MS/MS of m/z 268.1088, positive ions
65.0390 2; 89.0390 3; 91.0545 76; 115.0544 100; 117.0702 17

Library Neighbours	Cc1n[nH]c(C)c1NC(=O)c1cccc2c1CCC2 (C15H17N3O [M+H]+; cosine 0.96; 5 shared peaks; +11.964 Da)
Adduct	[M+H]+
Candidate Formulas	C15H13N3O2 (+2.8 ppm), C13H18NO3P (-3.4 ppm), C10H13F4N3O (+7.7 ppm), C11H19ClFNO3 (-8.3 ppm); 19 CHNOPSFCl formulas within 10 ppm
Formula	C15H13N3O2
Precursor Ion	C15H14N3O2+
Smiles	Cc1ocnc1-c1noc(C2(c3ccccc3)CC2)n1
Instrument	Bruker timsTOF Pro 2
Collision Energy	60 eV
Ccs	158.8
